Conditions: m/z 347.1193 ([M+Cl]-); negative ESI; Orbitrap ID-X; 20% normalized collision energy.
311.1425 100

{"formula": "C16H17FN6", "fragments": "311.1425 C16H16FN6-", "neutral_losses": "ClH (hydrogen chloride) to 311.1425", "smiles": "Cc1ncnc(N2CCN(c3nc4ccccc4[nH]3)CC2)c1F"}
